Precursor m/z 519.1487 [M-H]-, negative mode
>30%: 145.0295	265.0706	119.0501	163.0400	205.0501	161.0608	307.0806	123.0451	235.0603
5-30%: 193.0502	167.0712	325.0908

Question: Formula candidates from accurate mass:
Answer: C19H29N4O11P (-2.1 ppm), C24H30Cl2N6OS (-3.7 ppm), C25H28O12 (-4.0 ppm); 257 CHNOPSFCl formulas within 5 ppm
Question: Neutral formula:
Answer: C25H28O12
Question: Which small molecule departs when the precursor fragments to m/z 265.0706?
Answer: C12H14O6
Question: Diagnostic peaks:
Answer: 163.0400 = coumarate
Question: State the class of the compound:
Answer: Phenylpropanoids and polyketides > Cinnamic acids and derivatives > Hydroxycinnamic acids and derivatives
Question: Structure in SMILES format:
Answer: C=C1C(O)CC2C(C(=O)O)=COC(OC3OC(COC(=O)C=Cc4ccc(O)cc4)C(O)C(O)C3O)C12
Question: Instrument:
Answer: Orbitrap ID-X
Question: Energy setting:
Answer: stepped or merged NCE 20/30/60
